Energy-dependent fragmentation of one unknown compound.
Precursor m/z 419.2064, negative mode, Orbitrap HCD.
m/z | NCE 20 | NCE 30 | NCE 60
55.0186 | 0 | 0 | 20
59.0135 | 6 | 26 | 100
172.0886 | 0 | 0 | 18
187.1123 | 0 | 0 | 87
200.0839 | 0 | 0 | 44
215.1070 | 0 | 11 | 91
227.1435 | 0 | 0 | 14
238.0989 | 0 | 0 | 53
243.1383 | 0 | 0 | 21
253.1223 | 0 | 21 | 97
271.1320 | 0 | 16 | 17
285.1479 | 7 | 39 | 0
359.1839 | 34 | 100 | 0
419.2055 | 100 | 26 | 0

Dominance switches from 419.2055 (C23H31O7-) to 59.0135 (C2H3O2-) across the collision energy range.
Q: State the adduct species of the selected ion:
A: [M-H]-
Q: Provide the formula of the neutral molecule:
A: C23H32O7
Q: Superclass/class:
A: Diterpenoids
Q: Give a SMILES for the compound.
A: c1(O)cc(C(C)C)cc2c1C1(C)C(O)CCC(C)(C(=O)OC)C1C(OC(C)=O)C2O
